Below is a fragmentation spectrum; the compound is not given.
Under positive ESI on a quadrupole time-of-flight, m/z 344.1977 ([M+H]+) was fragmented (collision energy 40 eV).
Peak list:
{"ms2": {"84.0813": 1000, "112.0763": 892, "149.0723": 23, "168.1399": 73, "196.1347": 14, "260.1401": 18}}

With [M+H]+ as the ion type, we get M = 344.1977 - 1.0073 = 343.1904.
Of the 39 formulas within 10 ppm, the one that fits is C19H25N3O3 (+2.4 ppm, RDBE 9).
Proposed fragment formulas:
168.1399 C10H18NO+, loss of C9H8N2O2
112.0763 C6H10NO+, loss of C13H16N2O2
84.0813 C5H10N+, loss of C14H16N2O3; tetrahydropyridinium (piperidine type)
Give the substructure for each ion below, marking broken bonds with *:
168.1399 *C1CCCN(C(=O)C(C)CC)C1
84.0813 *C1CCCN(*)C1
The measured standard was 1-{3-[3-(4-methoxyphenyl)-1,2,4-oxadiazol-5-yl]piperidin-1-yl}-2-methylbutan-1-one (C19H25N3O3), SMILES CCC(C)C(=O)N1CCCC(c2nc(-c3ccc(OC)cc3)no2)C1.
Positional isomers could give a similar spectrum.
